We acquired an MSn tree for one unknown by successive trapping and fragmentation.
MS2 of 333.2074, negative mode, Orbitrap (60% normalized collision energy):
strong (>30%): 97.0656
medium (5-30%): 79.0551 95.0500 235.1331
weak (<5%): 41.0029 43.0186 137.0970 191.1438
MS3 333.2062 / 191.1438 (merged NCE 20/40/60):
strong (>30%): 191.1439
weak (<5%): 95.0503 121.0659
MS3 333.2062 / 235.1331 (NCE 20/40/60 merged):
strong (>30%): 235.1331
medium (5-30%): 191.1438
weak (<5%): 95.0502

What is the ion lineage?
C20H29O4-, minus C7H10O3 gives C13H19O-
C20H29O4-, minus C6H10O gives C14H19O3-
1. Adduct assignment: [M-H]-
2. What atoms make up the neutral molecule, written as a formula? C20H30O4
3. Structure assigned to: challenge-153
4. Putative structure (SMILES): C=CC1(C)CC(O)C2(CCC3C(C)(C(=O)O)CCCC3(C)C2=O)C1
